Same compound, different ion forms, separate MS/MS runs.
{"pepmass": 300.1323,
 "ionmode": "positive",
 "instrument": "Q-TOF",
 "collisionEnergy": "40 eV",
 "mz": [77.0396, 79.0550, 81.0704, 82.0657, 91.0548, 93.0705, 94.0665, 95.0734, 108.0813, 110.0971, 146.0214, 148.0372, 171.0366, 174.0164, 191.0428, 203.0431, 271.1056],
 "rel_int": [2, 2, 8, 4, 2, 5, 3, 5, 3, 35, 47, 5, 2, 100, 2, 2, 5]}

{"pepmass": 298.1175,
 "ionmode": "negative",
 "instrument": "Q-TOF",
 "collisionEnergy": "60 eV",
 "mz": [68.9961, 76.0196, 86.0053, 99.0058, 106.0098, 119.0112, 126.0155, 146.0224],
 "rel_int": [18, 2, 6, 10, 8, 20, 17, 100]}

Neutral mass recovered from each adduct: 299.1250 from 300.1323 as [M+H]+; 299.1248 from 298.1175 as [M-H]-.
FORMULA	C14H16F3N3O
FRAGMENTS	from the [M+H]+ precursor, 271.1056 C13H14F3N2O+, 174.0164 C7H3F3NO+, 146.0214 C6H3F3N+, 110.0971 C7H12N+, 81.0704 C6H9+
SMILES	c1cncc(C(=O)NC2CC23CCNCC3)c1C(F)(F)F
